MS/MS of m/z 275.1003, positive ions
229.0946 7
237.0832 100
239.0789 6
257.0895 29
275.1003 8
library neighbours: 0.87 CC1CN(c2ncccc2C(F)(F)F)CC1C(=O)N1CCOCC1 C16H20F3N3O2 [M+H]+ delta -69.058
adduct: [M+H]+
neutral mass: 274.0929
formula: C12H13F3N2O2
neutral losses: H2O (water) to 257.0895; CH2O2 (formic acid (or H2O + CO)) to 229.0946
smiles: CC1CN(c2ncccc2C(F)(F)F)CC1C(=O)O
instrument: Orbitrap ID-X
collision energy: 30% (normalized)
